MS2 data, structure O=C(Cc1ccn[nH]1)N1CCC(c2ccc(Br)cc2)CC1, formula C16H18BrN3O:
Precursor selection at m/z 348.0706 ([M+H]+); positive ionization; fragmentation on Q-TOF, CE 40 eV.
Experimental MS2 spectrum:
81.046 286
84.082 68
98.097 133
121.065 28
126.093 28
168.965 22
240.039 999
CCS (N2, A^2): 179.0
